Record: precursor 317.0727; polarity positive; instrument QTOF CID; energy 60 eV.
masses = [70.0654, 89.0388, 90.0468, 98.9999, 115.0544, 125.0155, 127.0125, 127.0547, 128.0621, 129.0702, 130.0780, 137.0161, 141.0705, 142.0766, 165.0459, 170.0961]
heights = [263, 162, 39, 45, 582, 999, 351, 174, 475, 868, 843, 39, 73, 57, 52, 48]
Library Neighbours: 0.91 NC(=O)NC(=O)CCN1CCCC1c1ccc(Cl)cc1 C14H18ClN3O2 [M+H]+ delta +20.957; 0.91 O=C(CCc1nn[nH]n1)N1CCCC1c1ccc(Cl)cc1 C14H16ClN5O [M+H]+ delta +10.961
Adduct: [M+H]+
Candidate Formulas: C13H17ClN2O3S (+1.8 ppm), C19H9FN2O2 (+2.0 ppm), C10H12F4N2O5 (-8.9 ppm); 77 CHNOPSFCl formulas within 10 ppm
Formula: C13H17ClN2O3S
Fragments: 130.0780 C10H10+; 129.0702 C10H9+; 125.0155 C7H6Cl+
Smiles: CNS(=O)(=O)CC(=O)N1CCCC1c1ccccc1Cl
